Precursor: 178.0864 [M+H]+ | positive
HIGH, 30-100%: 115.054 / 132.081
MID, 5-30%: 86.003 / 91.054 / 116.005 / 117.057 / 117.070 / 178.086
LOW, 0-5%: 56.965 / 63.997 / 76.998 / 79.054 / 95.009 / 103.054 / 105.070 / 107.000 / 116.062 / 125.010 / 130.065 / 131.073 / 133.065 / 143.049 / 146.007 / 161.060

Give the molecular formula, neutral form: C10H11NO2
Are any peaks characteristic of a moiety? 91.054 = benzyl/tropylium
Degrees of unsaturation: 6
What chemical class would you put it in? Carboxylic acids and derivatives
Compound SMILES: NC1(C(=O)O)Cc2ccccc2C1
MS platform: Orbitrap ID-X
Which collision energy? merged NCE 20/30/60
